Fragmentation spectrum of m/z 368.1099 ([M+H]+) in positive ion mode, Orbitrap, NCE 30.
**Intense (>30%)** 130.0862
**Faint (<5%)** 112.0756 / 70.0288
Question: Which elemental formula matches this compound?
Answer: C16H21N3O3S2
Question: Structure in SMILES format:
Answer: O=C(CCCSc1nc2sc3c(c2c(=O)[nH]1)CCCC3)NCCO
